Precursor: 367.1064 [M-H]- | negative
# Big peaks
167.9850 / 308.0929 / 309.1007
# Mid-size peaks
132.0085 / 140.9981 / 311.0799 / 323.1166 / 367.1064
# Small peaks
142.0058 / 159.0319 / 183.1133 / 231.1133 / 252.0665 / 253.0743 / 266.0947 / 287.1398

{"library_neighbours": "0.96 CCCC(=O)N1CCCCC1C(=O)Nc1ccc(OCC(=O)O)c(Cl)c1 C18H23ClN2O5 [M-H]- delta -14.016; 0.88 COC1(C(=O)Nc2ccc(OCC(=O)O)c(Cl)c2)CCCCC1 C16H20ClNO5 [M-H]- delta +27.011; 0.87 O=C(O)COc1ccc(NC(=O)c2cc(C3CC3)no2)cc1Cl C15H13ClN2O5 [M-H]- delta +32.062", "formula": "C17H21ClN2O5", "smiles": "CCC(=O)N1CCCCC1C(=O)Nc1ccc(OCC(=O)O)c(Cl)c1", "instrument": "Orbitrap ID-X", "collision_energy": "NCE 20/30/60 merged"}
